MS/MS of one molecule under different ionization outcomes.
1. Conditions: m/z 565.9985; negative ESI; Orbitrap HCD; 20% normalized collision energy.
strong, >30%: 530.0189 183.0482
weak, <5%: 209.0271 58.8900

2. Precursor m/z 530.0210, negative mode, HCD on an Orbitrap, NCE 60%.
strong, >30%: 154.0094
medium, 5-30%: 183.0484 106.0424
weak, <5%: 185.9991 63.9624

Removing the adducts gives 531.0291 from 565.9985 as [M+Cl]-; 531.0283 from 530.0210 as [M-H]-.
{"formula": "C23H18Cl2F3NO4S", "fragments": "from the [M+Cl]- precursor, 530.0189 C23H17Cl2F3NO4S-, 209.0271 C10H9O3S-, 183.0482 C9H11O2S-", "smiles": "CCS(=O)(=O)c1ccc(CC(=O)Nc2cc(Cl)c(-c3ccccc3OC(F)(F)F)c(Cl)c2)cc1"}
